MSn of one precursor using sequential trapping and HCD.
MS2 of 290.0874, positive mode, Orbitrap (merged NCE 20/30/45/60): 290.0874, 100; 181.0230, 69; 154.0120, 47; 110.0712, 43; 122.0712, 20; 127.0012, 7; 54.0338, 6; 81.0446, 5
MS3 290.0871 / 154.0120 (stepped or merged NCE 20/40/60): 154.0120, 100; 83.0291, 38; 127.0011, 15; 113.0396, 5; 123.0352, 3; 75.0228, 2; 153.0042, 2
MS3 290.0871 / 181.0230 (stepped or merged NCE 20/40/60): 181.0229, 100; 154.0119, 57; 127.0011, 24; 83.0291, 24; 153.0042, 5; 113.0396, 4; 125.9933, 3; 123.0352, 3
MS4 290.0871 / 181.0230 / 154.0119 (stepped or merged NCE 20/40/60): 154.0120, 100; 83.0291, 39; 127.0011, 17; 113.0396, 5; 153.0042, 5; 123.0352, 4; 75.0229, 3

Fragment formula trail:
C13H13FN5S+, minus C6H8N4 gives C7H5FNS+
C13H13FN5S+, minus C5H7N3 gives C8H6FN2S+, minus CHN gives C7H5FNS+
Question: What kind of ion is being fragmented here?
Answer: [M+H]+
Question: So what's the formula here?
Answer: C13H12FN5S
Question: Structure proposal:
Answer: Cc1nc(C2CN(c3nc4cccc(F)c4s3)C2)n[nH]1
